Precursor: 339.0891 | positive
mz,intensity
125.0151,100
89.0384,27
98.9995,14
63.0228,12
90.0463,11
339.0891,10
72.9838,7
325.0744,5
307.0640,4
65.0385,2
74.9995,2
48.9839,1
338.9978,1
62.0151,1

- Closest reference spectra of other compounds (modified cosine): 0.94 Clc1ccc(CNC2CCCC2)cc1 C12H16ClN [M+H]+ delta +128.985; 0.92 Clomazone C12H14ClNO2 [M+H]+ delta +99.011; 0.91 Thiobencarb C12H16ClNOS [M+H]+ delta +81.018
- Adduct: [M+H]+
- What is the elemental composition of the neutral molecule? C19H15ClN2O2
- Fragment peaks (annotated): 325.0744 C18H14ClN2O2+; 307.0640 C18H12ClN2O+; 125.0151 C7H6Cl+; 90.0463 C7H6+; 89.0384 C7H5+
- Diagnostic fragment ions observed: 125.0151 = chlorobenzyl
- Proposed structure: c12c(c(C(=O)OC)nn1Cc1ccc(Cl)cc1)Cc1ccccc1-2
- Any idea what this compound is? methyl 1-(4-chlorobenzyl)-1,4-dihydroindeno[1,2-c]pyrazole-3-carboxylate
- Instrument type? Orbitrap ID-X, MSn scans merged into one pseudo-MS2
- Collision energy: merged NCE 20/30/40/60
